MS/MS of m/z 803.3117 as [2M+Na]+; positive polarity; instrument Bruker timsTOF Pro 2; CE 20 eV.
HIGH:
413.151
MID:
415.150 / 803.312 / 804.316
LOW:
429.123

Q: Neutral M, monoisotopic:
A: 390.1613
Q: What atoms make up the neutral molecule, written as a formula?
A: C20H26N2O4S
